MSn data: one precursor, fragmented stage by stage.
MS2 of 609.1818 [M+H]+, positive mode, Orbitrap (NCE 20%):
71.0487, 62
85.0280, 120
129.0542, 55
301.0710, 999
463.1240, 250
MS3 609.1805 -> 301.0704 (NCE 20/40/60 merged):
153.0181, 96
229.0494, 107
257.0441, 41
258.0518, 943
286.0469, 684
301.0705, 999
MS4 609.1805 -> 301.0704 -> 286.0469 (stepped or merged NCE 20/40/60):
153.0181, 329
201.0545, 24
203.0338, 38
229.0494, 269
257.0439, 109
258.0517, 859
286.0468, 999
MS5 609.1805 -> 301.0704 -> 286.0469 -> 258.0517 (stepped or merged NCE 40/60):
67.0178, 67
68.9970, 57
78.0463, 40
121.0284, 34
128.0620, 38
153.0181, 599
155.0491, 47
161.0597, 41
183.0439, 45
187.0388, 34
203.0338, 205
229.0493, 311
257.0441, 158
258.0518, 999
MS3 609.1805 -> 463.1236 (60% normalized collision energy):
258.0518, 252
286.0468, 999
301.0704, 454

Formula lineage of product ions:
C28H33O15+ -(C12H20O9)-> C16H13O6+ -(CH3)-> C15H10O6+ -(CO)-> C14H10O5+
C28H33O15+ -(C6H10O4)-> C22H23O11+
Provide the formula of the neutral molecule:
C28H32O15
Class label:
Flavonoids / Flavonoid glycosides
NPClassifier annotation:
Shikimates and Phenylpropanoids / Flavonoids / Flavones
What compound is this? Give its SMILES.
COc1ccc(-c2cc(=O)c3c(O)cc(OC4OC(COC5OC(C)C(O)C(O)C5O)C(O)C(O)C4O)cc3o2)cc1O
Q: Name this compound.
diosmin
